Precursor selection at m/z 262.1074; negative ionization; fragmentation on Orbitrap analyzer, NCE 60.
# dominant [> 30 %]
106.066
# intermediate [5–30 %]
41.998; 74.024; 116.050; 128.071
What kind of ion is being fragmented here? [M-H]-
Exact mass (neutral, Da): 263.1158
Which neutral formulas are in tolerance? C9H17F4NO3 (+0.8 ppm), C15H18FNS (+1.1 ppm), C5H16F3N7S (+2.6 ppm), C12H19F2NOS (-3.3 ppm), C14H17NO4 (-4.1 ppm); 8 CHNOPSFCl formulas within 5 ppm
Which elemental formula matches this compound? C14H17NO4
What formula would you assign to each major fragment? 128.071 C6H10NO2-; 106.066 C7H8N-; 41.998 CNO-
Tentative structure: N(C(=O)COCC1CC1)c1cc(C(=O)O)ccc1C
